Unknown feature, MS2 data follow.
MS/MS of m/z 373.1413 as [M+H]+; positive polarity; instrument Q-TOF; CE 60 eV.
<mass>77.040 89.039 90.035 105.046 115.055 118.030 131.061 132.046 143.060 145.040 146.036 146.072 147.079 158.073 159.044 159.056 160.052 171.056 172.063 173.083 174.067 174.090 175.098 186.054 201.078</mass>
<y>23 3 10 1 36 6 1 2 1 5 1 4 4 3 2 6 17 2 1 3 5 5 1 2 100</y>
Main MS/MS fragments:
201.078 C10H9N4O+, 90.035 C6H4N+, 77.040 C6H5+
Assign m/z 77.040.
C6H5+
Formula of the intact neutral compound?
C20H16N6O2
Key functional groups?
amide; benzene ring
What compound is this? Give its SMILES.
Cn1cnnc1-c1cccc(NC(=O)c2ccc(=O)n(-c3ccccc3)n2)c1
Molecule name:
N-[3-(4-methyl-4H-1,2,4-triazol-3-yl)phenyl]-6-oxo-1-phenyl-1,6-dihydropyridazine-3-carboxamide
